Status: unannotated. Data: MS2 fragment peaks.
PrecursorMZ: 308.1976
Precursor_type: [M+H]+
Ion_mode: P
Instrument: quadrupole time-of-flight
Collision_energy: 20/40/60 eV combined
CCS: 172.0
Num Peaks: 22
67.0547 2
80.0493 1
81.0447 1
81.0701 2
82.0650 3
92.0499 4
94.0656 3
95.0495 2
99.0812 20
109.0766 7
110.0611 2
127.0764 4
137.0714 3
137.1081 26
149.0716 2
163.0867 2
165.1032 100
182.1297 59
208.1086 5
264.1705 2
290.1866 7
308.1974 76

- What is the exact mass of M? 307.1896
- Proposed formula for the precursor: C16H26N3O3+
- Which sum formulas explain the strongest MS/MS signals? 290.1866 C16H24N3O2+; 208.1086 C10H14N3O2+; 182.1297 C9H16N3O+; 165.1032 C9H13N2O+; 137.1081 C8H13N2+; 109.0766 C6H9N2+; 99.0812 C6H11O+; 92.0499 C6H6N+
- Fragment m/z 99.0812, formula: C6H11O+
- Mass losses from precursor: H2O (water) to 290.1866
- What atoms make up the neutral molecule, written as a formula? C16H25N3O3
- Sum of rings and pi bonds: 6
- Which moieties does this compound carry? amide
- Best-matching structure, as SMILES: CCc1n[nH]c(=O)c(CNC(=O)C2CCCOC2C)c1CC
